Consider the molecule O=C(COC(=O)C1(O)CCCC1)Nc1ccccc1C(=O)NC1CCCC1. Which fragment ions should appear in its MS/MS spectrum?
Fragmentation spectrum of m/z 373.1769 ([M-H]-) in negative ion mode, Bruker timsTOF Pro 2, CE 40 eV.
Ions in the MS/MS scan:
tall (above 30% of base peak): [129.056 [C6H9O3-]]
medium (5-30%): [83.051 [C5H7O-], 136.041, 145.041 [C8H5N2O-], 203.120 [C12H15N2O-], 261.126 [C14H17N2O3-], 297.162 [C18H21N2O2-]]
short (below 5%): [92.051 [C6H6N-], 186.091 [C12H12NO-], 204.104 [C12H14NO2-], 229.099 [C13H13N2O2-]]
